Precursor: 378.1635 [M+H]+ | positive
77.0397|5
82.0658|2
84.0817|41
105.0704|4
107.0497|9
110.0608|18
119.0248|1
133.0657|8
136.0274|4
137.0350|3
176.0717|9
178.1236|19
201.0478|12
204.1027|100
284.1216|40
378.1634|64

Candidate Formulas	C19H21F2N3O3 (+3.0 ppm), C17H23F4N3S (+3.6 ppm), C16H25ClF5NO (+4.6 ppm); 91 CHNOPSFCl formulas within 10 ppm
Formula	C19H21F2N3O3
Fragments	284.1216 C13H16F2N3O2+, 201.0478 C8H7F2N2O2+, 107.0497 C7H7O+, 105.0704 C8H9+, 84.0817 C5H10N+
Smiles	O=C(Nc1cccnc1OCC(F)F)N1CCC(Oc2ccccc2)CC1
Instrument	Bruker timsTOF Pro 2
Collision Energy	stepped 20/40/60 eV
Ccs	189.6
